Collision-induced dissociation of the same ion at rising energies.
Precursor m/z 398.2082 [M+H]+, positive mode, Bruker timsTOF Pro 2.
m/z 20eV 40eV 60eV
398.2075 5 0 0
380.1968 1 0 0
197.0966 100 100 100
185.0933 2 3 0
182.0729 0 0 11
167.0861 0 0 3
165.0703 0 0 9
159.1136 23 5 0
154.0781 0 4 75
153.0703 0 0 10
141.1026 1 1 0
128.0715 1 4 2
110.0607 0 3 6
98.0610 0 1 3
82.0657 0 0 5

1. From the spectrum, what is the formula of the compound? C22H27N3O4
2. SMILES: c1(-c2cccc(OC)c2)ccc(CNC(=O)N2CC(O)C(CC(=O)NC)C2)cc1
